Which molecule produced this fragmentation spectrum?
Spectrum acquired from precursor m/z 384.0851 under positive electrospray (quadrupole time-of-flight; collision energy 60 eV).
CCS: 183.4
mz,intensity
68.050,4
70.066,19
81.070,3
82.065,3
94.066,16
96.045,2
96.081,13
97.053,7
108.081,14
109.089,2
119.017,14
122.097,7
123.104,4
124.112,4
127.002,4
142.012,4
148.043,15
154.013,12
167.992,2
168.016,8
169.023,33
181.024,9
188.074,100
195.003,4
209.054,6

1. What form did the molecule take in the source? [M+H]+
2. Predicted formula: C16H18FN3O3S2
3. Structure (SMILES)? O=C(CN(C1CC1)C1CCS(=O)(=O)C1)Nc1nc2ccc(F)cc2s1
